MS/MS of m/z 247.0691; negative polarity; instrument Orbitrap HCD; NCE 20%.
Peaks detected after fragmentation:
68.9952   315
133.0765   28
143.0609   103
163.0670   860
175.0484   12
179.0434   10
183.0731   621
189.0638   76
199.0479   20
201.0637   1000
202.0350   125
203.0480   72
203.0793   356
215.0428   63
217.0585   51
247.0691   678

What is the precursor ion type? [M-H]-
Monoisotopic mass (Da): 248.0773
Looking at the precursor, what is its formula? C10H10F3N2O2-
Annotate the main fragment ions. 203.0793 C9H10F3N2-, 202.0350 C8H5F3N2O-, 201.0637 C9H8F3N2-, 189.0638 C8H8F3N2-, 183.0731 C9H9F2N2-, 163.0670 C9H8FN2-, 143.0609 C9H7N2-, 68.9952 CF3-
Determine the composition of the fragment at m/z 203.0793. C9H10F3N2-
List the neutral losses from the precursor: CO2 (carbon dioxide) to 203.0793, CH2O2 (formic acid (or H2O + CO)) to 201.0637
Determine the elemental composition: C10H11F3N2O2
What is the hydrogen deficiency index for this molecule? 5
Key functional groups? carboxylic acid; pyrazole; trifluoromethyl
Annotation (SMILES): C1CCCc2c(C(F)(F)F)nn(CC(=O)O)c21
